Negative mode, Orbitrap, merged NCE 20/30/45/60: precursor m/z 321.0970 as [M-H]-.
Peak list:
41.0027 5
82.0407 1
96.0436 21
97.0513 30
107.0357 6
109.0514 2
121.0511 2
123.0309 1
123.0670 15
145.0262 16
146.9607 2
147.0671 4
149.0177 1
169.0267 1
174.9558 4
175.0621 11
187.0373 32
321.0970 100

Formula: C15H13F3N4O
Smiles: Cc1nc(NCc2ccc(-c3cccc(C(F)(F)F)c3)o2)n[nH]1
